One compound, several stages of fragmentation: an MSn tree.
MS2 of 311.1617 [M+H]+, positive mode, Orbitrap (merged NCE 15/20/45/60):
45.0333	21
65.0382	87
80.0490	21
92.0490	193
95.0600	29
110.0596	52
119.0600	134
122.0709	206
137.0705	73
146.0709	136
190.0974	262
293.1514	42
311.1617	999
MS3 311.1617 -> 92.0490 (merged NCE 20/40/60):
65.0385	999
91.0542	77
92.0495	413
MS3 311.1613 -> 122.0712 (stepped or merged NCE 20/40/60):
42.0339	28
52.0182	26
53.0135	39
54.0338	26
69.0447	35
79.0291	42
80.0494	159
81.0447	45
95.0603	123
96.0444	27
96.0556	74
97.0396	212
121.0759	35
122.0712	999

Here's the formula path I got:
C16H19N6O+ -(C10H11N3O)-> C6H8N3+
Q: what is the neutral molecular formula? C16H18N6O
Structure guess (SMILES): O=C(c1cc(C2CC2)ncn1)N1CCN(c2ncccn2)CC1
